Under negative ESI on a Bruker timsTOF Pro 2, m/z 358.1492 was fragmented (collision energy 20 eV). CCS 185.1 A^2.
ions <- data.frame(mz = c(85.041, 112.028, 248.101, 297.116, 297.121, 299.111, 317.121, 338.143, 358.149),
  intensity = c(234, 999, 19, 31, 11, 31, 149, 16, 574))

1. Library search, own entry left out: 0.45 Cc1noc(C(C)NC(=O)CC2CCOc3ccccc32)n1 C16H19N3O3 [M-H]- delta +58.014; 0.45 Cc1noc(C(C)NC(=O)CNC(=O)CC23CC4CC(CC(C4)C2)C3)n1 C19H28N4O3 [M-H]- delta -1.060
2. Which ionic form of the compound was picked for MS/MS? [M-H]-
3. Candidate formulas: C13H25N7OS2 (+0.8 ppm), C15H20F3N5O2 (-1.2 ppm), C14H27F2NO5S (-3.7 ppm), C12H30ClN5OS2 (-4.3 ppm); 62 CHNOPSFCl formulas within 10 ppm
4. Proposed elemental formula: C15H20F3N5O2
5. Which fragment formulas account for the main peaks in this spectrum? 85.041 C3H5N2O-
6. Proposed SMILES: c1(C(C)C(=O)NC(C)c2nc(C)no2)c(C)nn(CC(F)(F)F)c1C
